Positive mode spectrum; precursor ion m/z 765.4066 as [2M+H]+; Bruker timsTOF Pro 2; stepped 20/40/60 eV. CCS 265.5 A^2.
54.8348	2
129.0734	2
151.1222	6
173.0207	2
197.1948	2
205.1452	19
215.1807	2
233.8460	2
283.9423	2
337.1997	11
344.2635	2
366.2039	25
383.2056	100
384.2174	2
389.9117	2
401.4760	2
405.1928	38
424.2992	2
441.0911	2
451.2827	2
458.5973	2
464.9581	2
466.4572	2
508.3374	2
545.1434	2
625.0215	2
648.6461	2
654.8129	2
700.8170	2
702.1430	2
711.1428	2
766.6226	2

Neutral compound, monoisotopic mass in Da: 382.2005
Which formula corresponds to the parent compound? C21H26N4O3
Major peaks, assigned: 205.1452 C11H17N4+
Q: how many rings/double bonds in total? 11
Structural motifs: carboxylic acid, amide, benzene ring, piperazine, pyrimidine
Give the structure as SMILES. C(=O)(CCc1ccccc1C(=O)O)N1CCN(c2nccc(C(C)C)n2)CC1
